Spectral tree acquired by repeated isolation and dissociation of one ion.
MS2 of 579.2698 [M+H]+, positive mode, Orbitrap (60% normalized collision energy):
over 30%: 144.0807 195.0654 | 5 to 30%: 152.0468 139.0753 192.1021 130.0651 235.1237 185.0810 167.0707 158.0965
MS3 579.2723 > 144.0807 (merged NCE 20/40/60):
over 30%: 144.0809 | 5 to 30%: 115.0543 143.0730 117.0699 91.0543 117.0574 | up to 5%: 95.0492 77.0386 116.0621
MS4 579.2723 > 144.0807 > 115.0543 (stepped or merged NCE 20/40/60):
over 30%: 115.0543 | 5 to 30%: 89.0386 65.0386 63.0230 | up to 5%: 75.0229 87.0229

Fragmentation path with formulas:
C32H39N2O8+ -(C22H29NO8)-> C10H10N+ -(CH3N)-> C9H7+
FORMULA	C32H38N2O8
CLASS	Yohimbine alkaloids
SMILES	C1C2CC(OC(=O)c3cc(OC)c(OC)c(OC)c3)C(OC)C(C(=O)OC)C2CC2c3[nH]c4ccccc4c3CCN12
NAME	Deserpidine
